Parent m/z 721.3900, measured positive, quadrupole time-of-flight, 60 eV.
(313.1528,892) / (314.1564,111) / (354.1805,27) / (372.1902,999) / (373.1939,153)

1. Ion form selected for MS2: [2M+Na]+
2. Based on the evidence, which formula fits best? C18H27N3O4
3. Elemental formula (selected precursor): C36H54N6NaO8+
4. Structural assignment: COc1ccccc1CN(C)C(=O)CN1CCCC(O)(CC(N)=O)C1
5. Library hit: 2-[3-(carbamoylmethyl)-3-hydroxypiperidin-1-yl]-N-[(2-methoxyphenyl)methyl]-N-methylacetamide
